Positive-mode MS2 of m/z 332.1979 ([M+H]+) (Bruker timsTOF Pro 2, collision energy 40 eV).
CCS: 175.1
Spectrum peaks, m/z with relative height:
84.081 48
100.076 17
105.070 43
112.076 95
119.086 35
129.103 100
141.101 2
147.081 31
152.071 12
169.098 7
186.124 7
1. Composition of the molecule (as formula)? C18H25N3O3
2. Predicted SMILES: Cc1ccc(CCC(=O)NCC(=O)N2CCCC(C(N)=O)C2)cc1
